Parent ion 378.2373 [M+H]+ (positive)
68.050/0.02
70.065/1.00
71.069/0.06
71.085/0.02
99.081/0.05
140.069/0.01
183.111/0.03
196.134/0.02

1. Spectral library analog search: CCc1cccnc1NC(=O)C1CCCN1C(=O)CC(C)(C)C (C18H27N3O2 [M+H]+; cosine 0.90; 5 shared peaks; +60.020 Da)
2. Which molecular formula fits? C18H30F3N3O2
3. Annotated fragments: 183.111 C7H14F3N2+, 99.081 C6H11O+, 70.065 C4H8N+
4. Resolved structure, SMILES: CC(C)(C)CC(=O)N1CCCC1C(=O)N1CCCN(CC(F)(F)F)CC1
5. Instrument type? Bruker timsTOF Pro 2
6. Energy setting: 60 eV
7. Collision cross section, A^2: 180.4
